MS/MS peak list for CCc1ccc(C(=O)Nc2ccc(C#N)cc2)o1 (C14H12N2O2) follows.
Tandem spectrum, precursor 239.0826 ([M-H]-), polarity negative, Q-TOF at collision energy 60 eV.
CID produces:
SMALL, up to 5%: [65.9987; 88.0190; 90.0349; 91.0295; 116.0146]
MEDIUM, 5 to 30%: [95.0500; 115.0303; 143.0237]
LARGE, over 30%: [117.0457]
